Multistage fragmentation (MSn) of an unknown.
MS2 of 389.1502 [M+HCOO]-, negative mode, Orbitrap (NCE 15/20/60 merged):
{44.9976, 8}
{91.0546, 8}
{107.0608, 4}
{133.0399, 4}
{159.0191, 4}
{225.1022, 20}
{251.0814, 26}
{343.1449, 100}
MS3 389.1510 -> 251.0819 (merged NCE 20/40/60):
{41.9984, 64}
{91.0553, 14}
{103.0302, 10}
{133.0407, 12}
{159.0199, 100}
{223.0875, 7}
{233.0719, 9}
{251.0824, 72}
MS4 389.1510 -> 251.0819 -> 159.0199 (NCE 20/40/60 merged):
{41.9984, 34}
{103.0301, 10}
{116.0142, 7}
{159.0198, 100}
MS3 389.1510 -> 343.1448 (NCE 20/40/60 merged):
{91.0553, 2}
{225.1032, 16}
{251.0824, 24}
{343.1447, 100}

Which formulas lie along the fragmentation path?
C23H21N2O4- -(C8H10O2)-> C15H11N2O2- -(C7H8)-> C8H3N2O2-
C23H21N2O4- -(CH2O2)-> C22H19N2O2-
1. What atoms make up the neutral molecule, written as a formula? C22H20N2O2
2. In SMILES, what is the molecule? Cc1ccc(NC(=O)c2cccc(NC(=O)Cc3ccccc3)c2)cc1
